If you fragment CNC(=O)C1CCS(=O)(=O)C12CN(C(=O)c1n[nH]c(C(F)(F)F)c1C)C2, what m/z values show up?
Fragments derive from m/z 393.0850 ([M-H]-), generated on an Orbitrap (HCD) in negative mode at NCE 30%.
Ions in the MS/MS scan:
mz: [41.9981, 149.0325, 176.0195, 192.0383, 204.0383, 301.0910, 327.1069, 329.1226]
intensity: [11, 99, 9, 100, 18, 20, 95, 66]
ann: ["CNO-", "C5H4F3N2-", null, "C9H4F2N3-", null, "C12H12F3N4O2-", "C14H14F3N4O2-", "C14H16F3N4O2-"]
